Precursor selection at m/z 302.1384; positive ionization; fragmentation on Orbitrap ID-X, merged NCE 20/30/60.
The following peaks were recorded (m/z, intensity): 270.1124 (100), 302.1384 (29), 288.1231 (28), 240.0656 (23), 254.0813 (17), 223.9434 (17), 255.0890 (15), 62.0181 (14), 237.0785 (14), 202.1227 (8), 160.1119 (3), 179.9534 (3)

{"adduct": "[M+H]+", "neutral_losses": "CH4O (methanol) to 270.1124", "formula": "C17H19NO4", "rdbe": "9", "groups": "ester, phenol, methoxy, benzene ring, pyridine", "smiles": "c1(C(C)(C)C)cc(O)c(C(=O)OC)c(=O)n1-c1ccccc1"}
